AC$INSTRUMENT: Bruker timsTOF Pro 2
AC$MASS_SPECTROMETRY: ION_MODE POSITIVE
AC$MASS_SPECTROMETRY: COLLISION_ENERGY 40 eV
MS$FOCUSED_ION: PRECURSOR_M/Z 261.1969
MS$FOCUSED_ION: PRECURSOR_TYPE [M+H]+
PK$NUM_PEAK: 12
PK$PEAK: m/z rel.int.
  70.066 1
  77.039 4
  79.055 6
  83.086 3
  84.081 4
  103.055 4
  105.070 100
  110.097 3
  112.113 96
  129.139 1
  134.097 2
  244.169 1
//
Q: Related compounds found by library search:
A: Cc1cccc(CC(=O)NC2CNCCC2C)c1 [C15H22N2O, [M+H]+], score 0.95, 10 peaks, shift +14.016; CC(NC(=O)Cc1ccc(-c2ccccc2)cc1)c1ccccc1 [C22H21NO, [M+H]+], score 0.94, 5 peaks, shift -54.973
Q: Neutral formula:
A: C16H24N2O
Q: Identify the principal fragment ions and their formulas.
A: 112.113 C7H14N+; 110.097 C7H12N+; 105.070 C8H9+; 103.055 C8H7+; 84.081 C5H10N+; 83.086 C6H11+; 79.055 C6H7+; 77.039 C6H5+
Q: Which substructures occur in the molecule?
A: amide, secondary amine, benzene ring, piperidine
Q: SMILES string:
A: O=C(Cc1ccc(C)cc1)NCC1(C)CCNCC1
